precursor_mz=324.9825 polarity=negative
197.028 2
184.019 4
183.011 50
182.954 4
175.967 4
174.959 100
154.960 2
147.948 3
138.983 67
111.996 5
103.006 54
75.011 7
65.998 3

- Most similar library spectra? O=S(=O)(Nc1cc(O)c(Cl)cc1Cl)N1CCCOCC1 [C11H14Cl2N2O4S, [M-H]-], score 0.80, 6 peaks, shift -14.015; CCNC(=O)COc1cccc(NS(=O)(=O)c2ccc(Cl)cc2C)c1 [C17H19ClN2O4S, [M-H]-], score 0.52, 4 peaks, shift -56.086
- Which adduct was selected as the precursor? [M-H]-
- Monoisotopic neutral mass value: 325.9895
- Formulas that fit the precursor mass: C10H12Cl2N2O4S (+0.9 ppm), C18H8Cl2O2 (-1.1 ppm), C10H8F2O8S (-3.1 ppm), C12H6O11 (-3.8 ppm), C8H7F5O6S (+4.4 ppm); 54 CHNOPSFCl formulas within 5 ppm
- What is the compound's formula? C10H12Cl2N2O4S
- Which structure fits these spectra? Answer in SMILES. O=S(=O)(Nc1cc(O)c(Cl)cc1Cl)N1CCOCC1
- Which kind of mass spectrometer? Orbitrap ID-X
- Which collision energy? NCE 60%
